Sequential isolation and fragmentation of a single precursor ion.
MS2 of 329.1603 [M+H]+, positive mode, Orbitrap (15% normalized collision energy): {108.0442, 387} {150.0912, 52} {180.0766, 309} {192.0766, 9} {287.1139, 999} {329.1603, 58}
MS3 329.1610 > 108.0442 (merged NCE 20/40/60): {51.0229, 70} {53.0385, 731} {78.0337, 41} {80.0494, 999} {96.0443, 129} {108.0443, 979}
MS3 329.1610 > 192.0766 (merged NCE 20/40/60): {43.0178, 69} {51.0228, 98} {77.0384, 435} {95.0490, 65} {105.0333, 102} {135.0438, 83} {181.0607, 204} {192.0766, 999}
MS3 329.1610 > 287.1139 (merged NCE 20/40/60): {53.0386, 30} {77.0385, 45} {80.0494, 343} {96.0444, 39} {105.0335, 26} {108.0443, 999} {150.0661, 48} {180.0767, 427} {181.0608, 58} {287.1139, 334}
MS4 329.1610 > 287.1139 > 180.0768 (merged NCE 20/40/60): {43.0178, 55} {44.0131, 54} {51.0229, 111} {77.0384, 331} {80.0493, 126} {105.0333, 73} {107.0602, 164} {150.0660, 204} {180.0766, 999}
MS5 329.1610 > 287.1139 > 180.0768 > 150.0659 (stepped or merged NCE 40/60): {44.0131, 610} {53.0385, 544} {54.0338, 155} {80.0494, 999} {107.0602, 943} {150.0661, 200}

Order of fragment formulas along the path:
C17H21N4O3+ -(C11H15N3O2)-> C6H6NO+
C17H21N4O3+ -(C8H11NO)-> C9H10N3O2+
C17H21N4O3+ -(C3H6)-> C14H15N4O3+ -(C6H5NO)-> C8H10N3O2+ -(CH2O)-> C7H8N3O+
1. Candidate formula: C17H20N4O3
2. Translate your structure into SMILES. CC(C)Oc1ncccc1CNC(=O)c1cc2c(nn1)CCOC2
